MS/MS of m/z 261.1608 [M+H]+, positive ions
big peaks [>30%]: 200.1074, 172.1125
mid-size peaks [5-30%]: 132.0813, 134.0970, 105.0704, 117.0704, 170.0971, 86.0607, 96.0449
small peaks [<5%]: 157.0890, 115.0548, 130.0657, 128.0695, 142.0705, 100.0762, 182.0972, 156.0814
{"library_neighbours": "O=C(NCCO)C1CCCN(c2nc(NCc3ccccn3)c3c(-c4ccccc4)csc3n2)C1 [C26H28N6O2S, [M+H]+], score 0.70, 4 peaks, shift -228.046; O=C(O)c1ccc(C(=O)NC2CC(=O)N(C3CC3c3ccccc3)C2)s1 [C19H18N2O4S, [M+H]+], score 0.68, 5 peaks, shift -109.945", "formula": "C15H20N2O2", "fragments": "200.1074 C13H14NO+; 172.1125 C12H14N+; 170.0971 C12H12N+; 134.0970 C9H12N+; 132.0813 C9H10N+; 117.0704 C9H9+; 105.0704 C8H9+; 86.0607 C4H8NO+", "groups": "amide, secondary amine, benzene ring, morpholine", "smiles": "O=C(CC1CNCCO1)N1CCc2ccccc2C1", "name": "2-(morpholin-2-yl)-1-(1,2,3,4-tetrahydroisoquinolin-2-yl)ethan-1-one", "instrument": "Bruker timsTOF Pro 2", "collision_energy": "40 eV"}
